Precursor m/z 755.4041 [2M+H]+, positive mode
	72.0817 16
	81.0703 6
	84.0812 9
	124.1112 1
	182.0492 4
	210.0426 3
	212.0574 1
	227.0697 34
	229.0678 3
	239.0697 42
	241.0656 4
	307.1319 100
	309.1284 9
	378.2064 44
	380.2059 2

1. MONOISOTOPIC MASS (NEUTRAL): 377.1982
2. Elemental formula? C19H28ClN5O
3. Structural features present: amide, tertiary amine, piperidine, pyrrolidine, pyrimidine, aryl chloride
4. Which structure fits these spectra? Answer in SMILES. CC1(N2CCCC2)CCN(C(=O)c2nc(N3CCCC3)ncc2Cl)CC1
5. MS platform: Bruker timsTOF Pro 2
6. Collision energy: 60 eV
7. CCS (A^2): 268.6
